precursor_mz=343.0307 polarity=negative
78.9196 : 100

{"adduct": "[M-H]-", "formula": "C13H17BrN2O4", "precursor_ion": "C13H16BrN2O4-", "diagnostic_ions": "78.9196 = bromide", "smiles": "NC(=O)CC(NC(=O)c1ccc(Br)o1)C1CCOCC1", "instrument": "Bruker timsTOF Pro 2", "collision_energy": "60 eV", "ccs": "173.7"}
